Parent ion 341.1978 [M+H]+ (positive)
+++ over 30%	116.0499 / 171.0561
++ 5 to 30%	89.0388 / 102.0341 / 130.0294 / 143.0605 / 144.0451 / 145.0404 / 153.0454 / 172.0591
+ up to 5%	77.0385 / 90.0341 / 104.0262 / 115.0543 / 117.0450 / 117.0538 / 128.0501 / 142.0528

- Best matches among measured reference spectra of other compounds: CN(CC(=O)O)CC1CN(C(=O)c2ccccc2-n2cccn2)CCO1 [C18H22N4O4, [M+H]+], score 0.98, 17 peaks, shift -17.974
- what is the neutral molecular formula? C19H24N4O2
- What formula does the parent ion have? C19H25N4O2+
- Elucidated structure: CC(C)(C)C(=O)N1CCN(C(=O)c2ccccc2-n2cccn2)CC1
- Which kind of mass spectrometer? Bruker timsTOF Pro 2
- Energy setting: 60 eV
- Collision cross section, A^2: 175.9
